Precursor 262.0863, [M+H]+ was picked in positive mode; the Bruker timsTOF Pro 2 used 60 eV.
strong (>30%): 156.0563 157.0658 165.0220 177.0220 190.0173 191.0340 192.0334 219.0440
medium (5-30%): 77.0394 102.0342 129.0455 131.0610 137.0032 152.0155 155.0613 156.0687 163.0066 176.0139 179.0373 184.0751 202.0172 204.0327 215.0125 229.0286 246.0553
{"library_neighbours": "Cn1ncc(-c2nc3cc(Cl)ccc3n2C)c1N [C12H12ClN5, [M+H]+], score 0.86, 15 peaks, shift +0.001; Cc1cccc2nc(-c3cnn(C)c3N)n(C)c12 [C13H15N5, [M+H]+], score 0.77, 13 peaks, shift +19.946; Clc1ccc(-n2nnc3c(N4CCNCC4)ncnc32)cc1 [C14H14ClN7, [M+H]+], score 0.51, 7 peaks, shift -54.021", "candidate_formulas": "C9H12F5NO2 (+0.8 ppm), C12H12ClN5 (+3.4 ppm), C10H8FN7O (+6.1 ppm), C7H18ClFN3O2P (-7.3 ppm), C9H15F4NOS (-7.8 ppm); 30 CHNOPSFCl formulas within 10 ppm", "formula": "C12H12ClN5", "fragments": "165.0220 C8H6ClN2+, 163.0066 C8H4ClN2+, 152.0155 C7H5ClN2+", "diagnostic_ions": "77.0394 = phenyl", "smiles": "Cn1ncc(-c2nc3cccc(Cl)c3n2C)c1N"}
